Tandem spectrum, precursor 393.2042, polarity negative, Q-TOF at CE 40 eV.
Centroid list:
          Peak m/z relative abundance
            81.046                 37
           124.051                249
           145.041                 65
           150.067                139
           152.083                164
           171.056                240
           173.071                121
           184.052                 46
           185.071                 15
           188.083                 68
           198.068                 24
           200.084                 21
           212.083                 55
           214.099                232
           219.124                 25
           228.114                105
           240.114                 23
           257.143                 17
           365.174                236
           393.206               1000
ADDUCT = [M-H]-
NEUTRAL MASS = 394.2117
FORMULA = C21H26N6O2
FRAGMENTS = 365.174 C19H21N6O2-, 228.114 C13H14N3O-, 214.099 C12H12N3O-, 173.071 C10H9N2O-, 171.056 C10H7N2O-, 152.083 C7H10N3O-, 150.067 C7H8N3O-, 124.051 C5H6N3O-
NEUTRAL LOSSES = C2H4 (ethylene) to 365.174
SMILES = CCOc1cc(C)nc(N2CCN(C(C)c3nc4ccccc4c(=O)[nH]3)CC2)n1
NAME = 2-{1-[4-(4-ethoxy-6-methylpyrimidin-2-yl)piperazin-1-yl]ethyl}-3,4-dihydroquinazolin-4-one
